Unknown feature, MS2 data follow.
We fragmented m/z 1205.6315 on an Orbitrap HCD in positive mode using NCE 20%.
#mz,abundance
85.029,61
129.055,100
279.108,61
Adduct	[M+H]+
Fragments	279.108 C11H19O8+, 129.055 C6H9O3+, 85.029 C4H5O2+
Formula	C59H96O25
Smiles	C1C2C3=CCC4C5(C)CCC(OC6OCC(O)C(O)C6OC6OC(C)C(O)C(O)C6O)C(C)(C)C5CCC4(C)C3(C)CCC2(C(=O)OC2OC(COC3OC(CO)C(OC4OC(C)C(O)C(O)C4O)C(O)C3O)C(O)C(O)C2O)CCC1(C)C
Name	Hederasaponin B
